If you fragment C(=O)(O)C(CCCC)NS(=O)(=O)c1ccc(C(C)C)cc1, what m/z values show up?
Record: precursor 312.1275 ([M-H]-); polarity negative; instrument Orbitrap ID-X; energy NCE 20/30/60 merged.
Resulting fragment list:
63.9617 <290> O2S-; 79.9804 <32> H2NO2S-; 134.0964 <123>; 135.0805 <30>; 183.0470 <999> C9H11O2S-; 198.0579 <405> C9H12NO2S-; 312.1255 <485> C15H22NO4S-
